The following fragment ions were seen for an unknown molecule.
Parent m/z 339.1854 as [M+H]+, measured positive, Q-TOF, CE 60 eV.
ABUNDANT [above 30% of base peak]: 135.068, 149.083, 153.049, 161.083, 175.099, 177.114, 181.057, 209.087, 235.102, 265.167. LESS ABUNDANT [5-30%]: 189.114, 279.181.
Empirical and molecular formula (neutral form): C16H26N4O2S. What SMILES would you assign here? COCC1CN(c2cc(N3CCSCC3)ncn2)CC(C)(C)O1.
